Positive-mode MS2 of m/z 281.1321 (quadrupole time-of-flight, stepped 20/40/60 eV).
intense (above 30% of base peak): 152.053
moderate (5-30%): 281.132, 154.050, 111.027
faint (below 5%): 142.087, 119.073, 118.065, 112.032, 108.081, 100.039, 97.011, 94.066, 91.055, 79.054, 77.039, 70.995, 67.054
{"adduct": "[M+H]+", "formula": "C14H20N2O2S", "smiles": "CC1CC(N(C)Cc2nc3c(s2)CCCC3)C(=O)O1"}
